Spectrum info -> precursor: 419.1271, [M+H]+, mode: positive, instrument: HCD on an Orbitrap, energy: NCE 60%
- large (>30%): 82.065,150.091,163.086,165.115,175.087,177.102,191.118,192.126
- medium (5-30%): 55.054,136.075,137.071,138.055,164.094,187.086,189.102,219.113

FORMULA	C20H22N2O6S
SMILES	COc1cc(NS(=O)(=O)c2ccc3c(c2)OCCO3)ccc1N1CCCCC1=O
